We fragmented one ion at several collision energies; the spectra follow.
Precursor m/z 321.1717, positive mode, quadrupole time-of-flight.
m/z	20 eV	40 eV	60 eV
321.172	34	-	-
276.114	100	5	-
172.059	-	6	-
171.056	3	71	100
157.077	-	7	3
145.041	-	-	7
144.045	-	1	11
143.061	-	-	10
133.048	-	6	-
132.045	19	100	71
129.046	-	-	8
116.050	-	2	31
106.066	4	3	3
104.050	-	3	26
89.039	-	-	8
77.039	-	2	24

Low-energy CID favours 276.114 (C17H14N3O+), whereas high-energy CID favours 171.056 (C10H7N2O+).
adduct: [M+H]+
fragments: 276.114 C17H14N3O+, 171.056 C10H7N2O+, 144.045 C9H6NO+, 132.045 C8H6NO+, 116.050 C8H6N+, 104.050 C7H6N+, 77.039 C6H5+
formula: C19H20N4O
smiles: CN(C)Cc1ccccc1NC(=O)c1cnn(-c2ccccc2)c1
